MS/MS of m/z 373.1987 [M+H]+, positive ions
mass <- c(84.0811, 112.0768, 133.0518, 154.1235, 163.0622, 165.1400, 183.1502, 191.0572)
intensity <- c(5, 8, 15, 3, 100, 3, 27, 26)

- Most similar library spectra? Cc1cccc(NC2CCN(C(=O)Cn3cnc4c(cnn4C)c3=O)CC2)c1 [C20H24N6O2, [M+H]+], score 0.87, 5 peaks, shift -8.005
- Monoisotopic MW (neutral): 372.1910
- Which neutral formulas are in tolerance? C18H24N6O3 (+1.2 ppm), C13H27F3N6OS (-1.3 ppm), C15H28ClF3N4O (+2.8 ppm); 69 CHNOPSFCl formulas within 10 ppm
- Empirical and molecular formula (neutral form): C18H24N6O3
- Annotate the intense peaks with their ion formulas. 191.0572 C8H7N4O2+; 183.1502 C10H19N2O+; 163.0622 C7H7N4O+
- SMILES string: Cn1ncc2c(=O)n(CC(=O)N3CCCC(C(=O)NCC4CC4)C3)cnc21
- MS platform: Bruker timsTOF Pro 2
- Energy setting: 40 eV
- Collision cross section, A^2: 187.5
